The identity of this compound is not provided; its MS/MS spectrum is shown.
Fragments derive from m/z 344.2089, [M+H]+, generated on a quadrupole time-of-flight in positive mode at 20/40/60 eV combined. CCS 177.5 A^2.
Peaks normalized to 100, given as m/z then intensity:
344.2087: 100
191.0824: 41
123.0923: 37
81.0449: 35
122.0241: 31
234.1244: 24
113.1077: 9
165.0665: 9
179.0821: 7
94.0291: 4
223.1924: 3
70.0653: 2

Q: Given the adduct [M+H]+, what is the neutral mass? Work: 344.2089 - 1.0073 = 343.2016 Da.
Of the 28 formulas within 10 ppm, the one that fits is C18H25N5O2 (+2.3 ppm, RDBE 9).
Here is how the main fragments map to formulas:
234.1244 C12H16N3O2+, loss of C6H10N2
191.0824 C10H11N2O2+, loss of C8H15N3
123.0923 C7H11N2+, loss of C11H15N3O2
122.0241 C6H4NO2+, loss of C12H22N4
81.0449 C4H5N2+, loss of C14H21N3O2
Best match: 3-(4-{[1-(propan-2-yl)-1H-imidazol-2-yl]methyl}-1,4-diazepane-1-carbonyl)pyridin-2-ol (C18H25N5O2), SMILES CC(C)n1ccnc1CN1CCCN(C(=O)c2cccnc2O)CC1
